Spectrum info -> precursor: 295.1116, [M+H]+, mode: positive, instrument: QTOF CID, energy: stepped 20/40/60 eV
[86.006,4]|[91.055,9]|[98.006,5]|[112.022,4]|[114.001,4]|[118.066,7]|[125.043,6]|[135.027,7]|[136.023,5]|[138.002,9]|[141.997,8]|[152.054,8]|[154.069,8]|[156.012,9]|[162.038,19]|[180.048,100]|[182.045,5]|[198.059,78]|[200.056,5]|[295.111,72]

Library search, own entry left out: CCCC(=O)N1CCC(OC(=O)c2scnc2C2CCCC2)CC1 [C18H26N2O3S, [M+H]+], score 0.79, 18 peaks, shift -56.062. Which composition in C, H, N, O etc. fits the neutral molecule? C14H18N2O3S. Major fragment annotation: 198.059 C9H12NO2S+; 180.048 C9H10NOS+; 162.038 C9H8NS+; 156.012 C6H6NO2S+; 138.002 C6H4NOS+. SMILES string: O=C1CC(COC(=O)c2scnc2C2CCCC2)CN1. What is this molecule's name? (5-oxopyrrolidin-3-yl)methyl 4-cyclopentyl-1,3-thiazole-5-carboxylate.
